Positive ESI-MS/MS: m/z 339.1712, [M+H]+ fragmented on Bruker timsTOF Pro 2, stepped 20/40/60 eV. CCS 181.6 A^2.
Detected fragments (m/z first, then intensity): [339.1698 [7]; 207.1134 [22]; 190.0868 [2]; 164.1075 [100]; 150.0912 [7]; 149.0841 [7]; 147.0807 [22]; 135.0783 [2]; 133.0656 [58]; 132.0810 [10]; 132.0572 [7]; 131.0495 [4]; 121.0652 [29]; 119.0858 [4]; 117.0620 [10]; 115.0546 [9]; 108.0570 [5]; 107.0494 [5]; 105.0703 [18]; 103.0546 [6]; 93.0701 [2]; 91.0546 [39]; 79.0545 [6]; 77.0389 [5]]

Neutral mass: 338.1630. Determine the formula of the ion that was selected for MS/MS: C20H23N2O3+. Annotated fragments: 164.1075 C10H14NO+; 147.0807 C10H11O+; 133.0656 C9H9O+; 121.0652 C8H9O+; 91.0546 C7H7+. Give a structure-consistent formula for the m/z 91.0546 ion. C7H7+. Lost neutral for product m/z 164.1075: C10H9NO2. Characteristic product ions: 91.0546 = benzyl/tropylium. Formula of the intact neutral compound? C20H22N2O3. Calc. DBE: 11. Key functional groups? alcohol, methoxy, urea, benzene ring. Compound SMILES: COc1ccccc1C1CC1NC(=O)NC1c2ccccc2CC1O.
